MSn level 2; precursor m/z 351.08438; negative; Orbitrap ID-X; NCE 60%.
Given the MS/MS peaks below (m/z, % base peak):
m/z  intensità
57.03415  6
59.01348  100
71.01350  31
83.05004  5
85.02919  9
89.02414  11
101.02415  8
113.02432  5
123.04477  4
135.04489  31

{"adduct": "[M+Cl]-", "neutral_mass": "316.1158", "formula": "C14H20O8", "fragments": "135.04489 C8H7O2-; 71.01350 C3H3O2-; 59.01348 C2H3O2-", "diagnostic_ions": "113.02432 = hexuronic-acid or hexose ring fragment; 59.01348 = acetate or sugar cross-ring ion", "class": "Organic oxygen compounds > Organooxygen compounds > Carbohydrates and carbohydrate conjugates", "smiles": "OCC1OC(OCCc2ccc(O)c(O)c2)C(O)C(O)C1O", "name": "dopaol beta-D-glucoside"}
